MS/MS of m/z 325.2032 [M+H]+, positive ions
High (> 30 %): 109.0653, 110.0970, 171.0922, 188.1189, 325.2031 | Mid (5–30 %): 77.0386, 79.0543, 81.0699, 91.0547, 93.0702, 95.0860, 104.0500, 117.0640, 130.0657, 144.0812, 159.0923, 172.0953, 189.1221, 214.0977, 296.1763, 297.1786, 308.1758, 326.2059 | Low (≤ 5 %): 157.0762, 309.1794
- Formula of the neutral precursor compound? C19H24N4O
- Formula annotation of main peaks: 188.1189 C11H14N3+; 171.0922 C11H11N2+; 110.0970 C7H12N+
- What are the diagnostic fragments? 77.0386 = phenyl
- Index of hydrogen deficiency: 10
- SMILES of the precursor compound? O=C(NCCc1ccnn1-c1ccccc1)C1NCC12CCCC2
- Instrument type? Bruker timsTOF Pro 2
- Collision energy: stepped 20/40/60 eV
- Collision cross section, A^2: 177.2
